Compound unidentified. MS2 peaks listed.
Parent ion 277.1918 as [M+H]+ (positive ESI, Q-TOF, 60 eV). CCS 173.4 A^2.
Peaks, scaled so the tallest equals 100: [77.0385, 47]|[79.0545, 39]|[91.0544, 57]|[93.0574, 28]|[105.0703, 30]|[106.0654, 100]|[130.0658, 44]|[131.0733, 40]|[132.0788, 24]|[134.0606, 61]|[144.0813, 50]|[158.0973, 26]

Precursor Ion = C16H25N2O2+
Formula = C16H24N2O2
Groups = amide, aniline nitrogen, benzene ring
Smiles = Cc1cc(NC2CCOC2C)ccc1C(=O)NC(C)C
Name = 2-methyl-4-[(2-methyloxolan-3-yl)amino]-N-(propan-2-yl)benzamide
